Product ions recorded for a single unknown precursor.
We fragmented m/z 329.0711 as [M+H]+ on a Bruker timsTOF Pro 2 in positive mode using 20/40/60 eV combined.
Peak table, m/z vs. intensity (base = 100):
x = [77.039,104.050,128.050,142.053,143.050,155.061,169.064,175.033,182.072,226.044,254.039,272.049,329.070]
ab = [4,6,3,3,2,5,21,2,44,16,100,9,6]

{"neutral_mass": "328.0630", "formula": "C15H12N4O3S", "rdbe": "12", "smiles": "C(OC(=O)c1csc(-c2cnn(-c3ccccc3)c2)n1)C(N)=O"}
